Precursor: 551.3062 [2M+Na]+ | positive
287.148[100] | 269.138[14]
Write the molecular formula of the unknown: C13H20N4O2. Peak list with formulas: 287.148 C13H20N4NaO2+; 269.138 C13H18N4NaO+. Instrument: Bruker timsTOF Pro 2. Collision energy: 20/40/60 eV combined. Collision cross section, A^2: 227.8.
